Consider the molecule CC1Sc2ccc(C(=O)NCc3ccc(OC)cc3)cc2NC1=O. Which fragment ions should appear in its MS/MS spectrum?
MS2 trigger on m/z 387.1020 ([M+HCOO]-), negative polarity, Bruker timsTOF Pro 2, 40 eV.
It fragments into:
strong (>30%): 313.103 [C17H17N2O2S-] 341.097 [C18H17N2O3S-]
medium (5-30%): 177.026 [C9H7NOS-] 178.034 [C9H8NOS-] 219.021 287.089 297.070 [C16H13N2O2S-] 323.085 [C18H15N2O2S-]
